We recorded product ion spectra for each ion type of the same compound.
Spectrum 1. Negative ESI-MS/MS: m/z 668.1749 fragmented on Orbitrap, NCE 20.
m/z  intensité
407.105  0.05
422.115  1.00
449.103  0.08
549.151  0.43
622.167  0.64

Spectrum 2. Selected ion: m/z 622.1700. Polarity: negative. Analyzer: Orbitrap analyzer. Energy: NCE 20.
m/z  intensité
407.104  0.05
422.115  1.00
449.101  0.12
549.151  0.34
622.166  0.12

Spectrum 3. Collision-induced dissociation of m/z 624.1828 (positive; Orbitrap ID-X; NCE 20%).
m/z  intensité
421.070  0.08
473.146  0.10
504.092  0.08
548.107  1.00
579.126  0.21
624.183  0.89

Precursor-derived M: 623.1767 from 668.1749 as [M+HCOO]-; 623.1773 from 622.1700 as [M-H]-; 623.1755 from 624.1828 as [M+H]+.
{"formula": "C29H27F2N7O5S", "fragments": "from the [M-H]- precursor, 549.151 C27H23F2N6O3S-", "smiles": "CONC(=O)Nc1ccc(-c2sc3c(c2CN(C)C)c(=O)n(-c2ccc(OC)nn2)c(=O)n3Cc2c(F)cccc2F)cc1", "name": "Relugolix"}
